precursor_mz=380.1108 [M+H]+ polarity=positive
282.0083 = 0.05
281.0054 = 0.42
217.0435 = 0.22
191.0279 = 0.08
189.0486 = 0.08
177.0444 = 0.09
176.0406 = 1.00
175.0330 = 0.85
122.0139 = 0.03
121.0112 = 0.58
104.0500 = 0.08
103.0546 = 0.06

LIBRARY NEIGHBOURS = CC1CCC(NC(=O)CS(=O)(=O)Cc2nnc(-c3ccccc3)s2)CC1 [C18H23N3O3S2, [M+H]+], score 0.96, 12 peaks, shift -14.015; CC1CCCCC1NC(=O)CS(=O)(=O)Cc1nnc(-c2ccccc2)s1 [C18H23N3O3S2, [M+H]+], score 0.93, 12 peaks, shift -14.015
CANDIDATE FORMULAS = C17H21N3O3S2 (+2.9 ppm), C15H18FN7S2 (-3.7 ppm), C15H23FNO5PS (+4.4 ppm), C11H26ClN3O5S2 (+8.7 ppm); 130 CHNOPSFCl formulas within 10 ppm
FORMULA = C17H21N3O3S2
FRAGMENTS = 281.0054 C11H9N2O3S2+, 176.0406 C9H8N2S+, 175.0330 C9H7N2S+
NAME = N-cyclohexyl-2-[(5-phenyl-1,3,4-thiadiazol-2-yl)methanesulfonyl]acetamide
SMILES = C1CCCC(NC(=O)CS(=O)(=O)Cc2nnc(-c3ccccc3)s2)C1
INSTRUMENT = Bruker timsTOF Pro 2
COLLISION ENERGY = 40 eV
CCS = 191.7
